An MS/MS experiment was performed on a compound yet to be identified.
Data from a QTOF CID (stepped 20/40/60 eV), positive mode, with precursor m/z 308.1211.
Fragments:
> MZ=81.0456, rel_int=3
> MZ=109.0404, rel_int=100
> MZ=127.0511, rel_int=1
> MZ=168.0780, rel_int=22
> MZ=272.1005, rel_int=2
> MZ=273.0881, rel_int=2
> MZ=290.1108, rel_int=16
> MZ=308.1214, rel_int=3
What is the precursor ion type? [M+H]+. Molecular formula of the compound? C15H15F2N3O2. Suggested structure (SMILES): Cn1cnc(C(=O)N2CC(O)CC2c2ccc(F)c(F)c2)c1.
